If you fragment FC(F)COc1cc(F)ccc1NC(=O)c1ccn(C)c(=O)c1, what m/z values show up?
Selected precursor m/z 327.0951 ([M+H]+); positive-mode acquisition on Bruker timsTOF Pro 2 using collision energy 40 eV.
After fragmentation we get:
80.050(63) (C5H6N+)
108.045(75)
109.052(999) (C6H7NO+)
130.066(33)
136.040(187) (C7H6NO2+)
217.078(82) (C12H10FN2O+)
233.072(214) (C12H10FN2O2+)
234.080(332) (C12H11FN2O2+)
245.072(95) (C13H10FN2O2+)
262.074(32) (C13H11FN2O3+)
327.095(56) (C15H14F3N2O3+)
CCS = 170.9
